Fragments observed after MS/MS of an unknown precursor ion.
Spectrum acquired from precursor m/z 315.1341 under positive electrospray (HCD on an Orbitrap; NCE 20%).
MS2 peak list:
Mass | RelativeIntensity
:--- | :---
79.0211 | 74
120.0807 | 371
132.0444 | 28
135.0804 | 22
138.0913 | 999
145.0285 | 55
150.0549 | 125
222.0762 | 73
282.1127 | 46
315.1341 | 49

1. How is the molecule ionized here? [M+H]+
2. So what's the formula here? C17H18N2O4
3. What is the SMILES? O=C(NO)c1ccc(CC(=O)N(CCO)c2ccccc2)cc1
4. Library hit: HPOB
